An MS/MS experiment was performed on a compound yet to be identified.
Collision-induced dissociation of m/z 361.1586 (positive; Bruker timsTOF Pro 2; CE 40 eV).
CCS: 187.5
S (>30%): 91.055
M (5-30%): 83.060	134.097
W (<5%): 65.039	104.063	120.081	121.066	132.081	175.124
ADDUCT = [M+H]+
FORMULA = C19H24N2O3S
SMILES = CCOc1ccc(S(=O)(=O)N2CCN(Cc3ccccc3)CC2)cc1
